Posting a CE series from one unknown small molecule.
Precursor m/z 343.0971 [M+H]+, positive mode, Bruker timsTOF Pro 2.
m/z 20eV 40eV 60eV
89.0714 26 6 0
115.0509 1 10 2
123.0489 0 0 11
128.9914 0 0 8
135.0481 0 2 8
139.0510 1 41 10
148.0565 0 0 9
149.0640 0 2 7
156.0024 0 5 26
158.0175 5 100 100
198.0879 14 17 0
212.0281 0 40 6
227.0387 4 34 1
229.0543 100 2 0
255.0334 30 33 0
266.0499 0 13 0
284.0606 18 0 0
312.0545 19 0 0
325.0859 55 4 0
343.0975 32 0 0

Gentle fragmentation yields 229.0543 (C10H11ClFN2O+) as the main ion, while stronger fragmentation makes 158.0175 (C7H6ClFN+) the main ion.
Q: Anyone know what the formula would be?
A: C14H16ClFN4O3
Q: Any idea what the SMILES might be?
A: CNC(=O)CNC(=O)NC1CCN(c2ccc(F)c(Cl)c2)C1=O
